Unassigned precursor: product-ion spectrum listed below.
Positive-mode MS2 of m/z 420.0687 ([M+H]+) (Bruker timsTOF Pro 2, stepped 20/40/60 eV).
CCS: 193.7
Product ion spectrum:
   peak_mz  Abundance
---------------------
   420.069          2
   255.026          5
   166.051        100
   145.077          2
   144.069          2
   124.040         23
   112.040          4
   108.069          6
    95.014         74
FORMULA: C18H17N3O5S2
GROUPS: amide; aniline nitrogen; sulfonamide; benzene ring; furan; thiophene
SMILES: O=C(CCNC(=O)c1ccoc1)Nc1ccccc1NS(=O)(=O)c1cccs1
NAME: 3-[(furan-3-yl)formamido]-N-[2-(thiophene-2-sulfonamido)phenyl]propanamide
